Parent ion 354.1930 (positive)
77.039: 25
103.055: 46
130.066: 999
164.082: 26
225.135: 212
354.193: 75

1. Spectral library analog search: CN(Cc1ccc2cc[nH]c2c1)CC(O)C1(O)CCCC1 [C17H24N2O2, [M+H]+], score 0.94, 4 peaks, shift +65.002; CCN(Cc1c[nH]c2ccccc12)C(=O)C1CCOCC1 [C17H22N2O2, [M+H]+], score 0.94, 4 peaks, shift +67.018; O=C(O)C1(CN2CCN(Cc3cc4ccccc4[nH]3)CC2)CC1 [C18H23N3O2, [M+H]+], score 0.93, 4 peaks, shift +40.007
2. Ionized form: [M+H]+
3. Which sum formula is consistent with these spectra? C19H23N5O2
4. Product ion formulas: 225.135 C10H17N4O2+, 130.066 C9H8N+
5. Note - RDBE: 11
6. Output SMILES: Cn1ccnc(NCC2CN(Cc3cccc4cc[nH]c34)CCO2)c1=O
7. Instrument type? Bruker timsTOF Pro 2
8. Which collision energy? 20/40/60 eV combined
9. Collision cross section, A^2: 181.4
